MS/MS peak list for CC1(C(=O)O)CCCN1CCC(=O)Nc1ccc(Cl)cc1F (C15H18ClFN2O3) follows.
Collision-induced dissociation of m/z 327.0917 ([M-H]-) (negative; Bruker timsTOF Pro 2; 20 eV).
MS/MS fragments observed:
m/z 128.0718 intensité 1.000 "C6H10NO2-"
m/z 178.0066 intensité 0.100 "C9H5ClNO-"
m/z 198.0126 intensité 0.196 "C9H6ClFNO-"
